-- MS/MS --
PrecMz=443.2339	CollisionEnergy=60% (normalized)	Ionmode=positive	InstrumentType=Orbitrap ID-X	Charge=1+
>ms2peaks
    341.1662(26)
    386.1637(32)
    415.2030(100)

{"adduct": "[M+H]+", "neutral_mass": "442.2256", "candidate_formulas": "C28H30N2O3 (+2.2 ppm), C19H37Cl2FN4O2 (-2.6 ppm), C20H31F5N2O3 (+2.6 ppm), C22H38ClF3OS (-4.0 ppm); 63 CHNOPSFCl formulas within 5 ppm", "formula": "C28H30N2O3", "precursor_ion": "C28H31N2O3+", "fragments": "415.2030 C26H27N2O3+; 386.1637 C24H22N2O3+; 341.1662 C23H21N2O+", "class": "1-benzopyrans", "smiles": "CCN=c1cc2oc3cc(NCC)c(C)cc3c(-c3ccccc3C(=O)OCC)c-2cc1C", "name": "RHODAMINE 6G"}
